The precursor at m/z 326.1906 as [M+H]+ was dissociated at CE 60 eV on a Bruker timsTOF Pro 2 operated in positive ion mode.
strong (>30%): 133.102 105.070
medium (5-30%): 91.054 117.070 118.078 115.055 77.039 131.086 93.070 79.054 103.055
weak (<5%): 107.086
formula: C16H27N3O2S
smiles: Cc1cc(C)c(CN2CCCC(CNS(N)(=O)=O)C2)c(C)c1
name: N-({1-[(2,4,6-trimethylphenyl)methyl]piperidin-3-yl}methyl)aminosulfonamide
